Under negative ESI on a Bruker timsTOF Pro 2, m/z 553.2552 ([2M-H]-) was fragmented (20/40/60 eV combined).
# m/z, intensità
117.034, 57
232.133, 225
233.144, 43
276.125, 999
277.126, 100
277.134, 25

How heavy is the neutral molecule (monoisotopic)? 277.1314
Deduce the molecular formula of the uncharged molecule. C15H19NO4
PRECURSOR_FORMULA: C30H37N2O8-
Main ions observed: 276.125 C15H18NO4-; 232.133 C14H18NO2-; 117.034 C8H5O-
2D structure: CC1CCOCCN1C(=O)Cc1cccc(C(=O)O)c1
